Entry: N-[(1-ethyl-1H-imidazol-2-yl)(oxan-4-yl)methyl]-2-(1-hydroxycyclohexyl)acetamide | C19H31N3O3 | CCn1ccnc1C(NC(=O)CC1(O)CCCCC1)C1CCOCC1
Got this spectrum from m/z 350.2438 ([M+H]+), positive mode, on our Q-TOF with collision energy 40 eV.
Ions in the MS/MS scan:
193.1341(100) = C11H17N2O+
163.1235(84) = C10H15N2+
175.1235(25) = C11H15N2+
110.0843(5) = C6H10N2+
165.1392(4) = C10H17N2+
97.0766(4) = C5H9N2+
109.0766(4) = C6H9N2+
332.2338(3) = C19H30N3O2+
CCS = 187.7
